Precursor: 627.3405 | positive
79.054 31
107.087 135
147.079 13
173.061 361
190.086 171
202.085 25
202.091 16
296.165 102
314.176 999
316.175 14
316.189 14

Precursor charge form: [2M+H]+. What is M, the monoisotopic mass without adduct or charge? 313.1678. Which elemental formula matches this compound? C19H23NO3. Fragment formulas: 314.176 C19H24NO3+; 190.086 C11H12NO2+; 173.061 C11H9O2+. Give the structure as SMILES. Cc1cc2cc(C(=O)NCC34CCCC(C3)OC4)oc2cc1C. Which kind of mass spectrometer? Bruker timsTOF Pro 2. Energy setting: 20/40/60 eV combined. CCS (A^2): 267.7.
